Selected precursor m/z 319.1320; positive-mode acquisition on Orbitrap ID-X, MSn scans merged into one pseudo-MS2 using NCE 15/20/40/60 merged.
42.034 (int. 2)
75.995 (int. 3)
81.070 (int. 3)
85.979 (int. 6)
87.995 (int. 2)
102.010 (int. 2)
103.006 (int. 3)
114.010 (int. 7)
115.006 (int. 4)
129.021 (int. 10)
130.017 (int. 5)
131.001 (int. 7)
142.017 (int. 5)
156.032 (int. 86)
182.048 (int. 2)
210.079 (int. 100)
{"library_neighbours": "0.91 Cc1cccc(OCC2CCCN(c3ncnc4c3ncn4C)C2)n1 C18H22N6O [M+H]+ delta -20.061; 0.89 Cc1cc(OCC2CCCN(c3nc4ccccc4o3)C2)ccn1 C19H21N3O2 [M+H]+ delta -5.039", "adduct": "[M+H]+", "candidate_formulas": "C16H19ClN4O (0.0 ppm), C8H23ClN6O3S (+2.0 ppm), C14H23FN2OS2 (+3.6 ppm), C14H18N6OS (-4.9 ppm); 28 CHNOPSFCl formulas within 5 ppm", "formula": "C16H19ClN4O", "precursor_ion": "C16H20ClN4O+", "smiles": "Cc1cccc(OCC2CCCN(c3ncc(Cl)cn3)C2)n1"}
